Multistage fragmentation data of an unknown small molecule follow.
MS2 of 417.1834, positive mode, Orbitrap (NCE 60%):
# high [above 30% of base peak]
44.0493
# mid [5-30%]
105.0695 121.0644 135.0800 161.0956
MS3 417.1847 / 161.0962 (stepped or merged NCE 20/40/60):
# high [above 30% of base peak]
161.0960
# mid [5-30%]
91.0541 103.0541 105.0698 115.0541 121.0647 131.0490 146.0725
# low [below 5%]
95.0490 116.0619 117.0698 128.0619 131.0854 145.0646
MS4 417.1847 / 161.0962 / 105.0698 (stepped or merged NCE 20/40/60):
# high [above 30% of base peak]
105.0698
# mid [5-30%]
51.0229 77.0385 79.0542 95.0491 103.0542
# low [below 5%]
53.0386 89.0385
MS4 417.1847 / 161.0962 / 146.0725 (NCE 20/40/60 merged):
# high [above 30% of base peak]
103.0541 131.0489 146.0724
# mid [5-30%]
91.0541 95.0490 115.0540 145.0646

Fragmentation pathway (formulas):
C22H29N2O4S+, minus C11H16N2O3S gives C11H13O+, minus C3H4O gives C8H9+
C22H29N2O4S+, minus C11H16N2O3S gives C11H13O+, minus CH3 gives C10H10O+
Adduct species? [M+H]+
What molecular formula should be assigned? C22H28N2O4S
Structure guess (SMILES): CCS(=O)(=O)c1ccc(C(C)NC(=O)N2CCCc3cc(OC)ccc3C2)cc1
